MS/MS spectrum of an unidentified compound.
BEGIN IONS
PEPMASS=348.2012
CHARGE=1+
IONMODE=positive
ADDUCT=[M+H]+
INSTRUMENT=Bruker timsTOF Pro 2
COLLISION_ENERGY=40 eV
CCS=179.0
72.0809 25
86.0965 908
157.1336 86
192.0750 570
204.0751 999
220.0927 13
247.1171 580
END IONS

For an [M+H]+ ion, the uncharged species has mass 348.2012 - 1.0073 = 347.1939 Da.
Accurate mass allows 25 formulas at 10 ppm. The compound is C15H24F3N5O (+1.8 ppm, 5 rings plus double bonds).
Top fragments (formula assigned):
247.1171 C10H14F3N4+, loss of C5H11NO
204.0751 C8H9F3N3+, loss of C7H16N2O
192.0750 C7H9F3N3+, loss of C8H16N2O
157.1336 C8H17N2O+, loss of C7H8F3N3
86.0965 C5H12N+, loss of C10H13F3N4O
Candidate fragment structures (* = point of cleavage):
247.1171 *C(C)NCc1nnc2n1CC(C(F)(F)F)CC2
204.0751 *Cc1nnc2n1CC(C(F)(F)F)CC2
192.0750 *c1nnc2n1CC(C(F)(F)F)CC2
157.1336 *CNC(C)C(=O)N(CC)CC
Pretty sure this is N,N-diethyl-2-({[6-(trifluoromethyl)-5H,6H,7H,8H-[1,2,4]triazolo[4,3-a]pyridin-3-yl]methyl}amino)propanamide, C15H24F3N5O, SMILES CCN(CC)C(=O)C(C)NCc1nnc2n1CC(C(F)(F)F)CC2.
